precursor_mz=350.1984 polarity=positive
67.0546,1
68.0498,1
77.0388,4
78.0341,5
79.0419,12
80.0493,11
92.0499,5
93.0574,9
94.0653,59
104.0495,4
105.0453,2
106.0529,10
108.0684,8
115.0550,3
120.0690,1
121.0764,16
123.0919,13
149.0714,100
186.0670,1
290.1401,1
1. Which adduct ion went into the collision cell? [M+H]+
2. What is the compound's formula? C20H23N5O
3. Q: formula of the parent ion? C20H24N5O+
4. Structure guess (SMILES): CC(C)n1nc(-c2ccccc2)cc1NC(=O)c1ccc(N(C)C)nc1
5. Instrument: Bruker timsTOF Pro 2
6. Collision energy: 60 eV
7. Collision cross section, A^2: 196.3
